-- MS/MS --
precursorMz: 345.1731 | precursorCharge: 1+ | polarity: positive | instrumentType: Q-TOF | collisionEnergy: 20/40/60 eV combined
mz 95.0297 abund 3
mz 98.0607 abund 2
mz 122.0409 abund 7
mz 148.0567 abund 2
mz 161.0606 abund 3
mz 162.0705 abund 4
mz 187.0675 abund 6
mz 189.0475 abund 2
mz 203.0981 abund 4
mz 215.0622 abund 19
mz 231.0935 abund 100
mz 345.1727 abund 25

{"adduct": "[M+H]+", "neutral_mass": "344.1649", "candidate_formulas": "C19H25N2O2P (+1.3 ppm), C18H21FN4O2 (+2.8 ppm), C15H31ClFO3P (-7.3 ppm), C16H20F4N4 (+9.9 ppm); 53 CHNOPSFCl formulas within 10 ppm", "formula": "C18H21FN4O2", "name": "1-[1-(4-fluorophenyl)-5-(propan-2-yl)-1H-pyrazole-4-carbonyl]pyrrolidine-3-carboxamide", "smiles": "NC(=O)C1CCN(C(=O)c2cnn(-c3ccc(F)cc3)c2C(C)C)C1"}
